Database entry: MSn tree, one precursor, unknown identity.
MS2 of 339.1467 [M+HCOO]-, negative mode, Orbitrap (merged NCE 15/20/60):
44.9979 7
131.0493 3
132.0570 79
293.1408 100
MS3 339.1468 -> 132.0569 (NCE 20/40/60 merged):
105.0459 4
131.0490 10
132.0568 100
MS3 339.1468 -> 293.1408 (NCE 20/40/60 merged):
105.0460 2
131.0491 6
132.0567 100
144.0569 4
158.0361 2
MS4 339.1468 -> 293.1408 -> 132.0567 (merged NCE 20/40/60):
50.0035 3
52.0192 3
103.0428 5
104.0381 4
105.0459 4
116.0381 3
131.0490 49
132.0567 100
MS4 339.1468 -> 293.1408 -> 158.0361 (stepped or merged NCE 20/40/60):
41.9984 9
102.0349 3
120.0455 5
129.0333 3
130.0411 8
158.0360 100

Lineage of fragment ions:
C18H19N4O3- -(C11H13NO3)-> C7H6N3-
C18H19N4O3- -(CH2O2)-> C17H17N4O- -(C10H11NO)-> C7H6N3-
C18H19N4O3- -(CH2O2)-> C17H17N4O- -(C9H13N)-> C8H4N3O-
1. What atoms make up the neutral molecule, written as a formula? C17H18N4O
2. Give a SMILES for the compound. CC(CNC(=O)Nc1ccc2[nH]ncc2c1)c1ccccc1
